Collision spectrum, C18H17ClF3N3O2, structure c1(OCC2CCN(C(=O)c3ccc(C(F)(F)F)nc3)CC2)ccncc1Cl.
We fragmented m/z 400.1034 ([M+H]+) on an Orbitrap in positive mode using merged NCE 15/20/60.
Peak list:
BIG PEAKS (above 30% of base peak) at m/z 130.0056 [C5H5ClNO+] 174.0171 [C7H3F3NO+] 271.1054 [C13H14F3N2O+].
MID-SIZE PEAKS (5-30%) at m/z 91.0543 164.0326 400.1031.
SMALL PEAKS (below 5%) at m/z 81.0701 [C6H9+] 146.0219 [C6H3F3N+].
